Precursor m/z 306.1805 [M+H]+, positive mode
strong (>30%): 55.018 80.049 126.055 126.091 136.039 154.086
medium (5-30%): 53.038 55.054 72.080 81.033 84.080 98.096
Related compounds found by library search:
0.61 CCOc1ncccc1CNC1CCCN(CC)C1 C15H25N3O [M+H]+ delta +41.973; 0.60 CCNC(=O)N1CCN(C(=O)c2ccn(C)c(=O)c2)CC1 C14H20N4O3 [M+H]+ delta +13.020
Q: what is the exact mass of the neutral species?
305.1739
Possible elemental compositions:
C16H23N3O3 (-2.4 ppm), C9H20FN9O2 (+2.7 ppm), C9H23N9OS (-4.6 ppm); 8 CHNOPSFCl formulas within 5 ppm
What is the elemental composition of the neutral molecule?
C16H23N3O3
Which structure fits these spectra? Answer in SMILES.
CCOc1cccc(CC(=O)NC2CCC(=O)NC2(C)C)n1
MS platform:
Orbitrap ID-X
Collision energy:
60% (normalized)
